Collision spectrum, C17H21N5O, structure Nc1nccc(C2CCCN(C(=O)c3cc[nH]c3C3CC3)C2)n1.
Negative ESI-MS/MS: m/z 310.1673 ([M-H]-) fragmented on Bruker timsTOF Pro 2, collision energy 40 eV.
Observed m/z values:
strong (>30%): 106.0663 108.0566 148.0878 177.1143
medium (5-30%): 92.0265 120.0559
weak (<5%): 134.0712 149.0718 160.0869
